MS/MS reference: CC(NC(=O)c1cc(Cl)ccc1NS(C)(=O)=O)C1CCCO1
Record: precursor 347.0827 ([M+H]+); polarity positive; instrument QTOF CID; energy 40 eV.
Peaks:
Product m/z           I         Ion
-----------------------------------
    154.005         100   C7H5ClNO+
    231.983          57 C8H7ClNO3S+
    152.998          42
     99.080          42     C6H11O+
    139.019          38
    167.014          25
     98.073          25     C6H10O+
    168.021          23
     81.070          20       C6H9+
CCS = 172.8
